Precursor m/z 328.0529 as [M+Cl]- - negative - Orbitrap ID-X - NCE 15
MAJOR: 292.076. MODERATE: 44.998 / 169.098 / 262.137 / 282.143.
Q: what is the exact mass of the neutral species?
293.0834
State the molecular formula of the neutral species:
C13H15N3O3S
Neutral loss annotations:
ClH (hydrogen chloride) to 292.076
Please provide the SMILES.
COc1cccc2c1CCC2NS(=O)(=O)c1cn[nH]c1
